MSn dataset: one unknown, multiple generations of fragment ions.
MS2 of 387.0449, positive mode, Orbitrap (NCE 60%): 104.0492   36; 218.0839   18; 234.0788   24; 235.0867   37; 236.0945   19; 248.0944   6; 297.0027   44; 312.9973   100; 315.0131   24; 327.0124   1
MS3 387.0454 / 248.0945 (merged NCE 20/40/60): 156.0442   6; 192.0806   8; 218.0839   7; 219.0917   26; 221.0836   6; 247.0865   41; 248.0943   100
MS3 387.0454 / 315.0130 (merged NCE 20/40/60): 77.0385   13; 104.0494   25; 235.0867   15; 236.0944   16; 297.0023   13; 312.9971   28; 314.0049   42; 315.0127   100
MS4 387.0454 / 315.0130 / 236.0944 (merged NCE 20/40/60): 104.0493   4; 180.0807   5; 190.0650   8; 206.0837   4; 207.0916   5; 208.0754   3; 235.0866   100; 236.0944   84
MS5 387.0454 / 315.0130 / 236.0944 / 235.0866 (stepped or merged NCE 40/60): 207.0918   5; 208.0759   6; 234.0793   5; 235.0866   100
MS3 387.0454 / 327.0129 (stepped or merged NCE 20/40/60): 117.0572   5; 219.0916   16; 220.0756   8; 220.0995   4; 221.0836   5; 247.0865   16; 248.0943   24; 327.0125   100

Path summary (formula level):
C17H16BrN4O2+, minus CH4BrN2O gives C16H12N2O+
C17H16BrN4O2+, minus C2H4N2O gives C15H12BrN2O+, minus Br gives C15H12N2O+, minus H gives C15H11N2O+
C17H16BrN4O2+, minus CH4N2O gives C16H12BrN2O+
1. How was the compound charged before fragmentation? [M+H]+
2. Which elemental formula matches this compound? C17H15BrN4O2
3. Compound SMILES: NNC(=O)COc1ccc(Br)cc1-c1ccnn1-c1ccccc1
